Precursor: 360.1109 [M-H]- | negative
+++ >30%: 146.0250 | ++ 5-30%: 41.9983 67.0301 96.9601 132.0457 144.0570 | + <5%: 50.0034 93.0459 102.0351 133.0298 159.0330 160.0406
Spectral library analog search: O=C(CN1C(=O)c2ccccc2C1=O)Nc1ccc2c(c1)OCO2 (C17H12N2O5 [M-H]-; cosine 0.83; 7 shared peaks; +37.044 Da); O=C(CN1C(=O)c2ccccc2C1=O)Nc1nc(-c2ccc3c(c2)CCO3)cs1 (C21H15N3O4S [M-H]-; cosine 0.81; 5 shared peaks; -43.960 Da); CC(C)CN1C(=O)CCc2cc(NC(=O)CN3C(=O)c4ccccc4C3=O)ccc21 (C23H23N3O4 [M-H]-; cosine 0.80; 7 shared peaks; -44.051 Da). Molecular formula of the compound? C19H15N5O3. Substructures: amide, imide, benzene ring, pyridine, imidazole. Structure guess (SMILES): O=C(CN1C(=O)c2ccccc2C1=O)NCc1cccnc1-n1ccnc1. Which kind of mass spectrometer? Orbitrap ID-X. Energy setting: 60% (normalized).
